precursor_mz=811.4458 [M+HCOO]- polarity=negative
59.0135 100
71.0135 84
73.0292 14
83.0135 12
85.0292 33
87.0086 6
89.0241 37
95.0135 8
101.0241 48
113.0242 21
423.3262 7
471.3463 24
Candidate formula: C41H66O13. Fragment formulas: 101.0241 C4H5O3-, 71.0135 C3H3O2-, 59.0135 C2H3O2-. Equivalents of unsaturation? 9. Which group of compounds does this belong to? Lipids and lipid-like molecules > Prenol lipids > Triterpenoids. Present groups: carboxylic acid, alcohol, glycoside. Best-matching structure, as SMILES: CC1(C)CCC2(C(=O)O)CCC3(C)C(=CCC4C5(C)CCC(OC6OCC(O)C(O)C6OC6OC(CO)C(O)C(O)C6O)C(C)(CO)C5CCC43C)C2C1. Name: Cauloside C. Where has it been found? Hedera taurica, Caulophyllum thalictroides, Caulophyllum robustum, Akebia quinata and 8 more. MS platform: Orbitrap ID-X. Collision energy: 60% (normalized).
